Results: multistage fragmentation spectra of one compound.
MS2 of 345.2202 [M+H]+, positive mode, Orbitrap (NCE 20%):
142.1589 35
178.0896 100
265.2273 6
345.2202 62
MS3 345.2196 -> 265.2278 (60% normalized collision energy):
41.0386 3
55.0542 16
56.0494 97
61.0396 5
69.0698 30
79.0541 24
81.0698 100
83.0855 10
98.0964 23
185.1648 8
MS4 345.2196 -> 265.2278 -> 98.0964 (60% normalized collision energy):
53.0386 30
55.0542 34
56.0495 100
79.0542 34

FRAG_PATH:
C17H33N2O3S+ -(CH4O2S)-> C16H29N2O+ -(C10H17NO)-> C6H12N+
Deduce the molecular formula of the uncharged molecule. C17H32N2O3S
Compound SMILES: CC1CCCCC1CCNC(=O)NC1CCCC(S(C)(=O)=O)C1
